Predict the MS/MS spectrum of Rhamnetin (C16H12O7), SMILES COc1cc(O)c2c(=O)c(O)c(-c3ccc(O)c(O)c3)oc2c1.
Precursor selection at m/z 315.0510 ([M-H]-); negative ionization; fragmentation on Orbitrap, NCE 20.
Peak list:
<peaks>
315.0497=1000 <C16H11O7->
165.0187=157 <C8H5O4->
193.0133=78 <C9H5O5->
121.0288=31
300.0265=28 <C15H8O7->
</peaks>
